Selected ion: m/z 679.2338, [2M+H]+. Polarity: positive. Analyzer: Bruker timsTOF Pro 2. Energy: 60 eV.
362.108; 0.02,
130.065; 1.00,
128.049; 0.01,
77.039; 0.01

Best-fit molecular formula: C19H18ClN3O. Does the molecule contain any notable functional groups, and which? lactam; secondary amine; benzene ring; indole; aryl chloride. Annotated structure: O=C1C(NCc2cccc3[nH]ccc23)CCN1c1ccc(Cl)cc1.
